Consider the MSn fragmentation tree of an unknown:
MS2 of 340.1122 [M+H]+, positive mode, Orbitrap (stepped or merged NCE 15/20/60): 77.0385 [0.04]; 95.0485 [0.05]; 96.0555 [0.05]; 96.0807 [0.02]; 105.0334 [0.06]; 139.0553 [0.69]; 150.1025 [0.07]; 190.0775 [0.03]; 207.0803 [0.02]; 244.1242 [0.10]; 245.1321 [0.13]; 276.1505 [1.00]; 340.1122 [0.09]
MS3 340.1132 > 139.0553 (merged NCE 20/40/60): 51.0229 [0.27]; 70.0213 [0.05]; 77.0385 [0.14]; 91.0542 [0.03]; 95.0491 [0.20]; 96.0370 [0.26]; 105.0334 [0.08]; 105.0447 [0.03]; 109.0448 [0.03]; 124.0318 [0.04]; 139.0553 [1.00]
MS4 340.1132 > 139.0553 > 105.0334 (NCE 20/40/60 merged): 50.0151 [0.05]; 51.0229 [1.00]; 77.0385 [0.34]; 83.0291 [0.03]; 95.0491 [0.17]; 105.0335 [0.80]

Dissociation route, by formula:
C15H19FN3O3S+ -(C7H11N3O2S)-> C8H8FO+ -(CH3F)-> C7H5O+
Identify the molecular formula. C15H18FN3O3S
Structure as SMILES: COc1ccc(CS(=O)(=O)c2nnc3n2CCCCC3)cc1F
